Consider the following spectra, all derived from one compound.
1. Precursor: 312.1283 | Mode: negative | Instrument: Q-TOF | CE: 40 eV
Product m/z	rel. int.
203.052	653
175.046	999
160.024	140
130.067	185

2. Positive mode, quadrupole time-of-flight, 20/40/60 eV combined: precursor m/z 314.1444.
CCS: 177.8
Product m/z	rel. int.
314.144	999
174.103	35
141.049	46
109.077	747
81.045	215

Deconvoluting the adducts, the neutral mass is 313.1356 from 312.1283 as [M-H]-; 313.1371 from 314.1444 as [M+H]+.
Best-fit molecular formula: C16H19N5S. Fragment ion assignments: from the [M+H]+ precursor, 174.103 C10H12N3+; 141.049 C6H9N2S+; 109.077 C6H9N2+; 81.045 C4H5N2+. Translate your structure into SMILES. CCc1ccc(-c2nnc(SCc3nccn3CC)[nH]2)cc1.
